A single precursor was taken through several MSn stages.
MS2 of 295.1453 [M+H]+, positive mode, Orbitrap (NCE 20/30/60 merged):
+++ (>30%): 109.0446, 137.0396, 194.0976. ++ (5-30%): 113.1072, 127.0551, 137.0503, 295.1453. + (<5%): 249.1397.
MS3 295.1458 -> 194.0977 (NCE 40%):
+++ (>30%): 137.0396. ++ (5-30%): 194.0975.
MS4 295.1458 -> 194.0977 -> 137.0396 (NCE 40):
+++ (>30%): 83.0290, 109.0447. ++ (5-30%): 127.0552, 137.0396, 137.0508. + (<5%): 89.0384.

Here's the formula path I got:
C15H20FN2O3+ -(C4H7NO2)-> C11H13FNO+ -(C3H7N)-> C8H6FO+
- What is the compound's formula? C15H19FN2O3
- Connectivity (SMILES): Cc1cc(C(=O)N2CCCN(CC(=O)O)CC2)ccc1F
- Name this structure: 2-[4-(4-fluoro-3-methylbenzoyl)-1,4-diazepan-1-yl]acetic acid
